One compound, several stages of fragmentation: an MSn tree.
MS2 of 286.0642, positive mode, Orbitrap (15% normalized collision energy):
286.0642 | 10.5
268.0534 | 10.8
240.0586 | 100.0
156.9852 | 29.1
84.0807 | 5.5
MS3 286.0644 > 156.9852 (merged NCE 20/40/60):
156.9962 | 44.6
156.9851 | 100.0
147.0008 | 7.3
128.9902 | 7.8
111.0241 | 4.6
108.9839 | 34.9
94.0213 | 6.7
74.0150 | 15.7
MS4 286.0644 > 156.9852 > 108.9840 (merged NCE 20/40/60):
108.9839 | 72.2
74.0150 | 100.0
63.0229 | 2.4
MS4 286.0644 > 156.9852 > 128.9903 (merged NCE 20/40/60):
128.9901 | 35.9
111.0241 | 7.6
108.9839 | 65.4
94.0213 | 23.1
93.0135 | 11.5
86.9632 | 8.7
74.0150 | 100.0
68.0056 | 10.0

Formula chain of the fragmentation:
C13H14ClFNO3+ -(C6H11NO2)-> C7H3ClFO+ -(CHFO)-> C6H2Cl+
C13H14ClFNO3+ -(C6H11NO2)-> C7H3ClFO+ -(CO)-> C6H3ClF+
1. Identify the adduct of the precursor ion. [M+H]+
2. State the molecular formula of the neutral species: C13H13ClFNO3
3. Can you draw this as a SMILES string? Clc1c(F)cccc1C(=O)NC1(C(=O)O)CCCC1
